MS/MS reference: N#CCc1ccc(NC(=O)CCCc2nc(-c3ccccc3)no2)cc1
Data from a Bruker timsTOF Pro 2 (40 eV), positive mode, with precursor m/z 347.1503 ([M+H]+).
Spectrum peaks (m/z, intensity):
mass=77.0386;height=8 | mass=106.0652;height=6 | mass=116.0501;height=6 | mass=119.0608;height=100 | mass=130.0657;height=5 | mass=131.0610;height=48 | mass=133.0759;height=23 | mass=144.0810;height=4 | mass=145.0401;height=17 | mass=145.0759;height=3 | mass=156.0448;height=6 | mass=159.0559;height=64 | mass=161.0732;height=16 | mass=169.0767;height=10 | mass=170.0612;height=3 | mass=173.0716;height=31 | mass=187.0875;height=18 | mass=201.1030;height=54 | mass=202.1020;height=12
